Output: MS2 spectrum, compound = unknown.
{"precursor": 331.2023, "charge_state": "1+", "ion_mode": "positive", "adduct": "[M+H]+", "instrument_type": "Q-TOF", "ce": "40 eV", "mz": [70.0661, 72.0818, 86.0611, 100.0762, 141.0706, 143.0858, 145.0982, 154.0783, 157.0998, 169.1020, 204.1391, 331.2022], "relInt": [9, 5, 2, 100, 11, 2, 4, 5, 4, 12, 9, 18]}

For [M+H]+ the neutral molecule weighs 331.2023 - 1.0073 = 330.1950.
Mass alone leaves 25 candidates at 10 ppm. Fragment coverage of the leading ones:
C10H28FN6O3P +1.7 ppm, 84%
C19H26N2O3 +2.1 ppm, 87%
C9H24F2N8O3 +3.3 ppm, 85%
C19H26N2O3 explains the most fragment signal, so it is taken as the formula (+2.1 ppm, 8 rings plus double bonds).
Identify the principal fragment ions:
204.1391 C13H18NO+, loss of C6H9NO2
169.1020 C13H13+, loss of C6H14N2O3
154.0783 C12H10+, loss of C7H17N2O3
145.0982 C6H13N2O2+, loss of C13H14O
141.0706 C11H9+, loss of C8H18N2O3
100.0762 C5H10NO+, loss of C14H17NO2; methylene-morpholinium
72.0818 C4H10N+, loss of C15H17NO3
70.0661 C4H8N+, loss of C15H19NO3
Portions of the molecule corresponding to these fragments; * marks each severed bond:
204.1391 *N1CCC2(CC1)OCCc1ccccc12
145.0982 *N(*)C(=O)C1CN(C)CCO1
100.0762 *C1CN(C)CCO1
72.0818 *CCN(C)C*
ID: N1(C)CCOC(C(=O)N2CCC3(CC2)OCCc2ccccc23)C1  FORMULA: C19H26N2O3
